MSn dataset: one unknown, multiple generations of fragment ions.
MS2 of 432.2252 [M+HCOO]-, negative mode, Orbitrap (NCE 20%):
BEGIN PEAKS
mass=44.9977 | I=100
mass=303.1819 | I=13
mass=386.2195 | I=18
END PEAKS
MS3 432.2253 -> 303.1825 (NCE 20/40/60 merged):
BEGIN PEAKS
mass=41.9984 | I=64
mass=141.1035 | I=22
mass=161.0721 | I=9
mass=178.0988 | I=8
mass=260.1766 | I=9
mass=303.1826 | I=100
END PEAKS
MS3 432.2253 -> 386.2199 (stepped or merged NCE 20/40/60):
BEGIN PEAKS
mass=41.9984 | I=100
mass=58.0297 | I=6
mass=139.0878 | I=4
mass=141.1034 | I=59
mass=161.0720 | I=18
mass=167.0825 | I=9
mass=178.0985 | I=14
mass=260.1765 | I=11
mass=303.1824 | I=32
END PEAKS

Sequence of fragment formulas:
C21H30N5O5- -(C5H7NO3)-> C16H23N4O2-
C21H30N5O5- -(CH2O2)-> C20H28N5O3-
Formula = C20H29N5O3
Smiles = Cn1cncc1C1C(C(=O)N2CCCC(CC(N)=O)C2)CCC(=O)N1C1CC1
